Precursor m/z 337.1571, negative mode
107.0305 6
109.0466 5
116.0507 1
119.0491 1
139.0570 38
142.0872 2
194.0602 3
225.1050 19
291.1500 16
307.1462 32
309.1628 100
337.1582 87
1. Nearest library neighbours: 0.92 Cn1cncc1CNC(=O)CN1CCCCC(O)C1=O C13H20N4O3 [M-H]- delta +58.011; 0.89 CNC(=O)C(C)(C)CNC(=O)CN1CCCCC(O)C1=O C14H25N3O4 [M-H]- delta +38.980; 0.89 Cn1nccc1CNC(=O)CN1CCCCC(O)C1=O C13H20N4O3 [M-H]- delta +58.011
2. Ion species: [M-H]-
3. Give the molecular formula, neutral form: C17H23FN2O4
4. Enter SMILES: COCc1cc(CNC(=O)CN2CCCCC(O)C2=O)ccc1F
5. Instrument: Bruker timsTOF Pro 2
6. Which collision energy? 20/40/60 eV combined
7. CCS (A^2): 182.9
